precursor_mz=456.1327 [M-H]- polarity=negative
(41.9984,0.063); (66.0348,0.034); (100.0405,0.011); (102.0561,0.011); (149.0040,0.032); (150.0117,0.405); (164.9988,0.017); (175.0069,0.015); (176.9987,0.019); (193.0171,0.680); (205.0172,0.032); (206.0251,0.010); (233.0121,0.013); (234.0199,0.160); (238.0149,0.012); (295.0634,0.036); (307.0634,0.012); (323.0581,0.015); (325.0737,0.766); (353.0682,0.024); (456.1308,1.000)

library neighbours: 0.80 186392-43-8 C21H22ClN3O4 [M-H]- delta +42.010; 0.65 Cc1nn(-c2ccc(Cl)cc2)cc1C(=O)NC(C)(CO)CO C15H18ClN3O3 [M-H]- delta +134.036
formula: C23H24ClN3O5
fragments: 325.0737 C18H14ClN2O2-, 295.0634 C17H12ClN2O-, 193.0171 C9H6ClN2O-, 150.0117 C8H5ClN-, 41.9984 CNO-
name: Ingliforib
smiles: O=C(NC(Cc1ccccc1)C(O)C(=O)N1CC(O)C(O)C1)c1cc2cc(Cl)ccc2[nH]1
instrument: Orbitrap ID-X
collision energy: merged NCE 20/30/60
